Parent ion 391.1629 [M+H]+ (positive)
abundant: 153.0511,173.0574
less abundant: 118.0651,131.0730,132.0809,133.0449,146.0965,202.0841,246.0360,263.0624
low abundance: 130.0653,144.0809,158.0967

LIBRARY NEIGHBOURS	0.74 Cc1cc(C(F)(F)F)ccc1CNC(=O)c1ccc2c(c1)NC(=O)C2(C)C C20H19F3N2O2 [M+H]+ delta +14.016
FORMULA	C21H21F3N2O2
RDBE	11
CLASS	Benzoxazines
GROUPS	tertiary amine; carbamate; benzene ring; piperidine; trifluoromethyl
SMILES	O=C1Nc2ccccc2C2(CCN(CCc3ccc(C(F)(F)F)cc3)CC2)O1
INSTRUMENT	Orbitrap ID-X
COLLISION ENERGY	NCE 60
